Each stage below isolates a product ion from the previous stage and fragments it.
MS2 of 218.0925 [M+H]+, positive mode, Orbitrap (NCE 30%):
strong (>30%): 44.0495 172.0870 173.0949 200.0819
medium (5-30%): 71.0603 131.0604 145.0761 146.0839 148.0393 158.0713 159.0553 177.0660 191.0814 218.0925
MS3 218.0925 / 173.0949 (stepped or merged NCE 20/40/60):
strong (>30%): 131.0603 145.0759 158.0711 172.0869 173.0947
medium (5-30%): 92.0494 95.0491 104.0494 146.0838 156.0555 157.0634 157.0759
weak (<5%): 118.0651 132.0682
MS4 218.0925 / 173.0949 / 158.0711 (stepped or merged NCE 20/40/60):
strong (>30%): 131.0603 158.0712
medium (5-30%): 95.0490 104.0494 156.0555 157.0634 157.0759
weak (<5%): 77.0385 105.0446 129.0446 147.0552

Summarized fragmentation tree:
C11H12N3O2+, minus CHO2 gives C10H11N3+, minus CH3 gives C9H8N3+
Formula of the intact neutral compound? C11H11N3O2
Can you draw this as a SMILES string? Cn1cc(Nc2cccc(C(=O)O)c2)cn1
